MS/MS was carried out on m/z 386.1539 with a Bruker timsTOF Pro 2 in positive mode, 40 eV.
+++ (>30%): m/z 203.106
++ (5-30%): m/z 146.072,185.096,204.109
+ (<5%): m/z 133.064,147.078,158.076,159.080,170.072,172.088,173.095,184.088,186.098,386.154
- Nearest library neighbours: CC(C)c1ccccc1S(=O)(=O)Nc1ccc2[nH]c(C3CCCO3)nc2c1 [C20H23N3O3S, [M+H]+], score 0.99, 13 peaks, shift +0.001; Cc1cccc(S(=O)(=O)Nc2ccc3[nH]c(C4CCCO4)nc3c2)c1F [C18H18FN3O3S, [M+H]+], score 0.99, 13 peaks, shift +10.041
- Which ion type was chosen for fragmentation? [M+H]+
- Candidate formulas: C20H23N3O3S (+1.6 ppm), C18H20FN7S (-4.9 ppm), C13H26ClFN5O3P (+5.3 ppm); 103 CHNOPSFCl formulas within 10 ppm
- Provide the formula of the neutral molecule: C20H23N3O3S
- For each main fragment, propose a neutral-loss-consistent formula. 172.088 C10H10N3+, 146.072 C8H8N3+
- Proposed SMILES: Cc1cc(C)c(S(=O)(=O)Nc2ccc3[nH]c(C4CCCO4)nc3c2)c(C)c1
- What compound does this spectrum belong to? 2,4,6-trimethyl-N-[2-(oxolan-2-yl)-1H-1,3-benzodiazol-5-yl]benzene-1-sulfonamide
